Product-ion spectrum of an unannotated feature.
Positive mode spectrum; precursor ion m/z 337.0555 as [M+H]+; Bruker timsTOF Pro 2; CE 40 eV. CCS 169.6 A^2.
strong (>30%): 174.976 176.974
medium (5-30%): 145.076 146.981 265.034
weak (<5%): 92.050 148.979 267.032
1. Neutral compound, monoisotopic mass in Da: 336.0477
2. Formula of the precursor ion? C16H12ClF2N2O2+
3. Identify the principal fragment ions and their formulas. 265.034 C13H8ClF2N2+, 174.976 C7H2ClF2O+, 146.981 C6H2ClF2+, 145.076 C9H9N2+, 92.050 C6H6N+
4. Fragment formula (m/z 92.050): C6H6N+
5. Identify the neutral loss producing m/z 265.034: C3H4O2
6. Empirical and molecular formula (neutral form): C16H11ClF2N2O2
7. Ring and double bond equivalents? 11
8. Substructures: amide, lactam, benzene ring, aryl fluoride, aryl chloride
9. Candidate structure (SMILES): Fc1c(C(=O)N2CCC(=O)Nc3ccccc32)ccc(F)c1Cl
